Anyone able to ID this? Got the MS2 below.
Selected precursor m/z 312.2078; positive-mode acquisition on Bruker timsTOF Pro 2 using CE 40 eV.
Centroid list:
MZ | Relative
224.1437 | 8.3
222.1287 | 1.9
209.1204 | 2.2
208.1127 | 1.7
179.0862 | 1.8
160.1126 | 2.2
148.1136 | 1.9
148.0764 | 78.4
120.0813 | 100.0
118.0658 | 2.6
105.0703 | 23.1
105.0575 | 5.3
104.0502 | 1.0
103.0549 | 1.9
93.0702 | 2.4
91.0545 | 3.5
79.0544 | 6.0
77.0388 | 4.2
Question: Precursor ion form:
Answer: [M+H]+
Question: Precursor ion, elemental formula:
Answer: C19H26N3O+
Question: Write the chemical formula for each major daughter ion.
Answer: 148.0764 C9H10NO+, 120.0813 C8H10N+, 105.0703 C8H9+
Question: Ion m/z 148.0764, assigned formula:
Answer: C9H10NO+
Question: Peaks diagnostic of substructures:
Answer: 91.0545 = benzyl/tropylium, 77.0388 = phenyl
Question: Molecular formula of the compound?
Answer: C19H25N3O
Question: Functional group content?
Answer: amide; tertiary amine; aniline nitrogen; benzene ring
Question: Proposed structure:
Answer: CN(C)Cc1ccccc1CNC(=O)c1cccc(N(C)C)c1
